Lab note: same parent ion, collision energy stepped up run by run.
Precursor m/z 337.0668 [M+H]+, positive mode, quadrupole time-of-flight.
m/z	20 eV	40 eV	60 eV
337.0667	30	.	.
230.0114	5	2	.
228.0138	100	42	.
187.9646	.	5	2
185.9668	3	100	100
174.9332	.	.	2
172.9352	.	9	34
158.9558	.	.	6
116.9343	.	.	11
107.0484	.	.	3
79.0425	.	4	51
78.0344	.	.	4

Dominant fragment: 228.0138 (C8H11BrN3+) at low energy, 185.9668 (C5H5BrN3+) at high energy.
{"formula": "C14H17BrN4O", "smiles": "Cc1cc(N(C)C(=O)c2nn(C(C)C)cc2Br)ccn1", "name": "4-bromo-N-methyl-N-(2-methylpyridin-4-yl)-1-(propan-2-yl)-1H-pyrazole-3-carboxamide"}
